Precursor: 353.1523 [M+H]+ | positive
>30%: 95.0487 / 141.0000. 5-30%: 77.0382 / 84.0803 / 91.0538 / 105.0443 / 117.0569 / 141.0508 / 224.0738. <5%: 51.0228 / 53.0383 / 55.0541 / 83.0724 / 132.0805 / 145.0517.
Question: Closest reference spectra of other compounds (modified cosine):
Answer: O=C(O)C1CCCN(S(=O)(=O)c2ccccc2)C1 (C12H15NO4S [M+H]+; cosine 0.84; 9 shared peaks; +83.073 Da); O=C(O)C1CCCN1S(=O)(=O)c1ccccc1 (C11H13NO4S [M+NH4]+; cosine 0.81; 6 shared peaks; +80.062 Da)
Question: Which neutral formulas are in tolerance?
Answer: C18H17FN6O (+0.7 ppm), C11H25N6O3PS (+1.1 ppm), C17H24N2O4S (-1.9 ppm), C17H30ClFS2 (-3.2 ppm); 35 CHNOPSFCl formulas within 5 ppm
Question: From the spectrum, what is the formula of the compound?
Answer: C17H24N2O4S
Question: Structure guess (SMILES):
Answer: O=C(NCC1CCCO1)C1CCCCN1S(=O)(=O)c1ccccc1
Question: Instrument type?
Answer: Orbitrap ID-X
Question: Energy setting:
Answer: NCE 60
